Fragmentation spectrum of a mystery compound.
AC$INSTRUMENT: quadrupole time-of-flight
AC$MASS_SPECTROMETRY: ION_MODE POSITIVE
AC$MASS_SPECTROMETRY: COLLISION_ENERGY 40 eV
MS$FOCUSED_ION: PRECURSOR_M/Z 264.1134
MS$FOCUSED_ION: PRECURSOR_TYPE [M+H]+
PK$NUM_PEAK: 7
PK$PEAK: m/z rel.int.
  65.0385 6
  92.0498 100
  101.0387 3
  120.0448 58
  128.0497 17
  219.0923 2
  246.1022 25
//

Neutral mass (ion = [M+H]+): 264.1134 - 1.0073 = 263.1061 Da.
16 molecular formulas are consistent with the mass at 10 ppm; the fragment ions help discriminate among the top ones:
C16H13N3O +1.0 ppm, 100%
C13H14FN3O2 -3.3 ppm, 88%
C14H18NO2P -5.3 ppm, 87%
C15H18ClNO -6.0 ppm, 87%
The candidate C16H13N3O wins on explained fragment intensity; error +1.0 ppm, RDBE 12.
Major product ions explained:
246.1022 C16H12N3+, loss of water (H2O)
128.0497 C9H6N+, loss of C7H8N2O
120.0448 C7H6NO+, loss of C9H8N2
92.0498 C6H6N+, loss of C10H8N2O
The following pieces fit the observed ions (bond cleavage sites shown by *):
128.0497 *c1cccc2cccnc12
120.0448 *C(=O)c1ccc(C)nc1
92.0498 *c1ccc(C)nc1
Hence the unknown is Cc1ccc(C(=O)Nc2cccc3cccnc23)cn1, corresponding to C16H13N3O.
